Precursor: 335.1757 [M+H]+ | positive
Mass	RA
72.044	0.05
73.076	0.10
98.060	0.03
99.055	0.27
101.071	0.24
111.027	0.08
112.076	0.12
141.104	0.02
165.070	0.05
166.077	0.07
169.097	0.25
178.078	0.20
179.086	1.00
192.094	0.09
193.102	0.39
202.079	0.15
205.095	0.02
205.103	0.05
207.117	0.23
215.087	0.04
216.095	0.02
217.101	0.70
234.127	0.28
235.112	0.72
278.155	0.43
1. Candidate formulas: C21H22N2O2 (+0.9 ppm), C9H25F2N6O3P (-2.9 ppm), C14H19FN8O (+5.5 ppm), C18H26N2O2S (-9.2 ppm), C16H20F2N6 (-10.0 ppm); 40 CHNOPSFCl formulas within 10 ppm
2. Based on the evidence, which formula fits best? C21H22N2O2
3. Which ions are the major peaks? 235.112 C17H15O+, 217.101 C17H13+, 179.086 C14H11+
4. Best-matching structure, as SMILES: O=C1CN(C(=O)CCCc2ccc3c(c2)-c2ccccc2C3)CCN1
5. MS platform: Bruker timsTOF Pro 2
6. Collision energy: 40 eV
7. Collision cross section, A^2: 181.3
